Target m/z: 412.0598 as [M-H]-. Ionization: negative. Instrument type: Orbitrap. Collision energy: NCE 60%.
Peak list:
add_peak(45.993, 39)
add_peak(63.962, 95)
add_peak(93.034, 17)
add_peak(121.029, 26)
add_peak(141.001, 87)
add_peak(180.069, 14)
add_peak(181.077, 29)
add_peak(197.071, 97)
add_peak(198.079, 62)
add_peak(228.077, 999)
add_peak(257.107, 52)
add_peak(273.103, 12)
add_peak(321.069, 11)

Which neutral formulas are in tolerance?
C19H15N3O6S (-2.6 ppm), C18H21FNO3PS2 (-3.3 ppm), C15H16F4NO6P (+4.7 ppm); 120 CHNOPSFCl formulas within 5 ppm
Formula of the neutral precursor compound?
C19H15N3O6S
Compound:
Alofanib
Structural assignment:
Cc1cc([N+](=O)[O-])c(NS(=O)(=O)c2cccc(C(=O)O)c2)cc1-c1cccnc1
